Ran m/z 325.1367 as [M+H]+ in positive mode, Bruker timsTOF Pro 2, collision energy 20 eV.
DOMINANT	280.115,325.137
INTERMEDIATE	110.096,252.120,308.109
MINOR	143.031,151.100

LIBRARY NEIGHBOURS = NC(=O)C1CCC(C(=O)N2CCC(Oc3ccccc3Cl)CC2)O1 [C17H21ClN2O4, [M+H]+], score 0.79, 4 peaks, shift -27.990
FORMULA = C16H18F2N2O3
NEUTRAL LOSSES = CH3NO (formamide (or NH3 + CO)) to 280.115
SMILES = NC(=O)C12CCCC1CN(C(=O)COc1cc(F)cc(F)c1)C2
NAME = rac-(3aR,6aR)-2-[2-(3,5-difluorophenoxy)acetyl]-octahydrocyclopenta[c]pyrrole-3a-carboxamide
